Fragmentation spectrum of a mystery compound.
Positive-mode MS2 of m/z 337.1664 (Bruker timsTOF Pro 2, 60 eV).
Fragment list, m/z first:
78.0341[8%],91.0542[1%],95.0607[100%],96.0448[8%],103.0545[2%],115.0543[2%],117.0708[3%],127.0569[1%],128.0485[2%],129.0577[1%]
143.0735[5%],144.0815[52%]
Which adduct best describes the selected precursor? [M+H]+. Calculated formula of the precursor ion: C19H21N4O2+. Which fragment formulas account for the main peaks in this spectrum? 144.0815 C10H10N+, 96.0448 C5H6NO+, 95.0607 C5H7N2+. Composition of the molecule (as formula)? C19H20N4O2. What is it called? 3-[2-(3-methyl-1H-indol-1-yl)acetamido]-N-(pyridin-4-yl)propanamide. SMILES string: Cc1cn(CC(=O)NCCC(=O)Nc2ccncc2)c2ccccc12.
